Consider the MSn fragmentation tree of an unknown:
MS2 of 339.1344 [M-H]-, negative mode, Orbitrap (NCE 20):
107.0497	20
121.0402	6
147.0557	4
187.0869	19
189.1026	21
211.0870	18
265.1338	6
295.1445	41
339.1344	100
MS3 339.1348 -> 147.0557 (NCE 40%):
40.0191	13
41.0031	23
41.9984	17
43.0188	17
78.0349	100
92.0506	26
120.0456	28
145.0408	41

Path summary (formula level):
C19H19N2O4- -(C11H12O3)-> C8H7N2O-
Question: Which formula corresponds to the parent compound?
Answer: C19H20N2O4
Question: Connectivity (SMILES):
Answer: c1(C(=O)N2CCC(COCc3ccccc3)C2)cncc(C(=O)O)c1
